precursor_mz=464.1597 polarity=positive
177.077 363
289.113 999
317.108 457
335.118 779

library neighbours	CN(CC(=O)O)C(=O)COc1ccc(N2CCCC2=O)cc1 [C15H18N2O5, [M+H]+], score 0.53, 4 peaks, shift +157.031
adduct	[M+H]+
formula	C20H25N5O6S
fragments	335.118 C15H19N4O3S+, 317.108 C15H17N4O2S+, 177.077 C8H9N4O+
class	Carboxylic acids and derivatives / Amino acids, peptides, and analogues
smiles	Cc1cc(C(=O)NC(CCC(=O)O)C(=O)O)sc1CCC1CNc2[nH]c(N)nc(=O)c2C1
name	Pelitrexol
instrument	Orbitrap ID-X
collision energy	30% (normalized)
